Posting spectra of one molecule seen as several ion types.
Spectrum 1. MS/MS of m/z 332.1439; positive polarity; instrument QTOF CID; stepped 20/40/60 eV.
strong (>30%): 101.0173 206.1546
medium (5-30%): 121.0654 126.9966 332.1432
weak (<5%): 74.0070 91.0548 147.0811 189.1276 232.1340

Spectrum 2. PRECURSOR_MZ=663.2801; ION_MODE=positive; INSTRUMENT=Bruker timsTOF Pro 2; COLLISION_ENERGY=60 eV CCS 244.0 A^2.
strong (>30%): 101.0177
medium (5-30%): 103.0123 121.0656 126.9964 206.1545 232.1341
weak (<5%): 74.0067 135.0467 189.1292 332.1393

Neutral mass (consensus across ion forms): 331.1366 from 332.1439 as [M+H]+, 331.1364 from 663.2801 as [2M+H]+
{"formula": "C17H21N3O2S", "fragments": "from the [2M+H]+ precursor, 232.1341 C14H18NO2+; 206.1545 C13H20NO+; 126.9964 C4H3N2OS+; 121.0656 C8H9O+; 101.0177 C3H5N2S+", "smiles": "COc1ccc(C2CCCCCN2C(=O)Nc2nccs2)cc1"}
